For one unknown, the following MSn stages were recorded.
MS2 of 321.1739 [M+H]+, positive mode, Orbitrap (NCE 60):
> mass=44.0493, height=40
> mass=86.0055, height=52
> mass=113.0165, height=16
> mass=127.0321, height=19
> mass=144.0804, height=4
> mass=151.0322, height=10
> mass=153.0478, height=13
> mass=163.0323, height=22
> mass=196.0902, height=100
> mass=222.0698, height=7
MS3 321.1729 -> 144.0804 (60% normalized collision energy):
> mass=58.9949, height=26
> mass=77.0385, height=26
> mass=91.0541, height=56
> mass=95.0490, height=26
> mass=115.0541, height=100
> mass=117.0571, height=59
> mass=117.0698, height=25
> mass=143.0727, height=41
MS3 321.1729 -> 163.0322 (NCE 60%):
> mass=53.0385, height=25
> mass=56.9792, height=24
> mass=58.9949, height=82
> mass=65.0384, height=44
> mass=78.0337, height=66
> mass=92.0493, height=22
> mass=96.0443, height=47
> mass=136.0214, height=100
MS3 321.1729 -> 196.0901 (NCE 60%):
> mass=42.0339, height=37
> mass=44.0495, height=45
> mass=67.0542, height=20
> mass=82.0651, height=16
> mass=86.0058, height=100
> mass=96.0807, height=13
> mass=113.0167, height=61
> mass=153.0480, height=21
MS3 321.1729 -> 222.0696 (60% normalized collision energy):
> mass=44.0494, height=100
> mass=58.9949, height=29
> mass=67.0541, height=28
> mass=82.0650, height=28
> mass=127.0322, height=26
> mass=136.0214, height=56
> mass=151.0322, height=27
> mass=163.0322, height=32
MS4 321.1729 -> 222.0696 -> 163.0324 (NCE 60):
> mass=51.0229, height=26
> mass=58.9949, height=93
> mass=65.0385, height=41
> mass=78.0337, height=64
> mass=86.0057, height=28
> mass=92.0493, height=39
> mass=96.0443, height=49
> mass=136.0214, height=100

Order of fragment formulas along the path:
C16H25N4OS+ -(C8H18N2O)-> C8H7N2S+
C16H25N4OS+ -(C7H11NO)-> C9H14N3S+
C16H25N4OS+ -(C6H13N)-> C10H12N3OS+ -(C2H5NO)-> C8H7N2S+
formula: C16H24N4OS
smiles: O=C(NC1CCCCC1)N1CC2CN(c3nccs3)CC2C1
